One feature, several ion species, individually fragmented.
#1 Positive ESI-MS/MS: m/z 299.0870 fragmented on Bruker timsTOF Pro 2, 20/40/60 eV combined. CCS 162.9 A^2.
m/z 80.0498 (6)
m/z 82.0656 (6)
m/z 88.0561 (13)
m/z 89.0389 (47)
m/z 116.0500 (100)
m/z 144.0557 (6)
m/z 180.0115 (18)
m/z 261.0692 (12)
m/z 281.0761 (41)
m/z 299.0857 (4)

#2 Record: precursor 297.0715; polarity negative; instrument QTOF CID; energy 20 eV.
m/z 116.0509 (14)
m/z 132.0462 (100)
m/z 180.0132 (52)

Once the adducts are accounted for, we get 298.0797 from 299.0870 as [M+H]+, 298.0788 from 297.0715 as [M-H]-.
Q: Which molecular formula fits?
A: C13H15FN2O3S
Q: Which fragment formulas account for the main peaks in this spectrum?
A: from the [M-H]- precursor, 180.0132 C5H7FNO3S-, 116.0509 C8H6N-
Q: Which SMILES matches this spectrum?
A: Cc1ccc(C#N)cc1S(=O)(=O)N1CC(F)CC1CO
